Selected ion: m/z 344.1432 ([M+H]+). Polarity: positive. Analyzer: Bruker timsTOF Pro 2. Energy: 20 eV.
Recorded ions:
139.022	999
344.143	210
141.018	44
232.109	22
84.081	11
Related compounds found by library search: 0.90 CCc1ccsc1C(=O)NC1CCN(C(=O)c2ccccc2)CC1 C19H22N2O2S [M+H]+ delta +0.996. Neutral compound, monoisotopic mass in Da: 343.1354. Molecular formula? C18H21N3O2S. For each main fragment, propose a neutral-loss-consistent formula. 139.022 C7H7OS+. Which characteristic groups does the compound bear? amide, pyridine, piperidine, thiophene. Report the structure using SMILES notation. CCc1ccsc1C(=O)N1CCC(NC(=O)c2cccnc2)CC1.
